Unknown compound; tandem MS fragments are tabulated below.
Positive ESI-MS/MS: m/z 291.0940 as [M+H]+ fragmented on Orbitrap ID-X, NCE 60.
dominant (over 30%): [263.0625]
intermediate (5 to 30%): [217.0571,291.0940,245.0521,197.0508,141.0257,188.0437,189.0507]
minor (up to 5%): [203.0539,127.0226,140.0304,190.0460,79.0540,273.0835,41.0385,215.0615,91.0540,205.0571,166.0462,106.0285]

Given [M+H]+, one obtains M = 291.0940 - 1.0073 = 290.0867 Da.
The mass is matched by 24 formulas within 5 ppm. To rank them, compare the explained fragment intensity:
C15H12F2N2O2 +0.1 ppm, 97%
C6H14F3N6O2P -0.2 ppm, 95%
C9H20ClFN2O3S 0.0 ppm, 94%
C8H20FN2O4PS +0.6 ppm, 93%
C9H14N4O7 +1.6 ppm, 92%
best_formula=C15H12F2N2O2 ppm_error=+0.1 rdbe=10
MS2 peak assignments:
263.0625 C13H9F2N2O2+, loss of ethylene (C2H4)
245.0521 C13H7F2N2O+, loss of C2H6O
217.0571 C12H7F2N2+, loss of C3H6O2
203.0539 C12H7F2N+, loss of C3H6NO2
197.0508 C12H6FN2+, loss of C3H7FO2
Annotated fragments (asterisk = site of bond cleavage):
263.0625 *C1CC(*)c2c1c(C(=O)O)nn2-c1ccc(F)cc1F
The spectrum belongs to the C15H12F2N2O2 compound O=C(O)c1nn(-c2ccc(F)cc2F)c2c1C1CCC2C1.
